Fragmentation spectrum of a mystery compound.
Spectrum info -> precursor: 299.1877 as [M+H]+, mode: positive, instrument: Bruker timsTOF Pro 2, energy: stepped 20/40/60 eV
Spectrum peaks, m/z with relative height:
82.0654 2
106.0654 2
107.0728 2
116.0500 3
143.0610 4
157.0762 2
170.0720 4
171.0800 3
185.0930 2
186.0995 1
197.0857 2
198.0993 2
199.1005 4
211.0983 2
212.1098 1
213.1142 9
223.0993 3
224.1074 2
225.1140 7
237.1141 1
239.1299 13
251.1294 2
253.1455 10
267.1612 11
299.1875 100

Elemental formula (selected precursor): C17H23N4O+
Ion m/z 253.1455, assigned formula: C15H17N4+
Which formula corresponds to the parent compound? C17H22N4O
Unsaturation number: 9
What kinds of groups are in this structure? methoxy, aniline nitrogen, benzene ring, piperidine, pyrimidine
Resolved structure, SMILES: COC1CCCN(c2cc(N(C)c3ccccc3)ncn2)C1
Name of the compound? 6-(3-methoxypiperidin-1-yl)-N-methyl-N-phenylpyrimidin-4-amine
